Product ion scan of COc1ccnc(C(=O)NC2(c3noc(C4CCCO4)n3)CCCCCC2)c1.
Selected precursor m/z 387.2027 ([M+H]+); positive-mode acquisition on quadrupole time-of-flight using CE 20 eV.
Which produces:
247.1447 999
153.0662 976
387.2035 241
137.1077 128
235.1447 81
136.0399 45
289.1663 43
108.0450 35
